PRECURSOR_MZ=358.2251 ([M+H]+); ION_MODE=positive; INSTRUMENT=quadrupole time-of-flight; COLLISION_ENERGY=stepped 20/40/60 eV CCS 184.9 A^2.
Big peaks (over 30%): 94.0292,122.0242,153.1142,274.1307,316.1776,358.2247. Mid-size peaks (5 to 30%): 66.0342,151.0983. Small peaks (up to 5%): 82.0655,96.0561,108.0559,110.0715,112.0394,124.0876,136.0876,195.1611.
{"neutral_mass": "357.2165", "neutral_losses": "C3H6 (propene) to 316.1776", "formula": "C19H27N5O2", "groups": "amide, pyridine, piperidine", "smiles": "CC(C)Oc1cccc(C(=O)N2CCC(c3nncn3C(C)C)CC2)n1"}
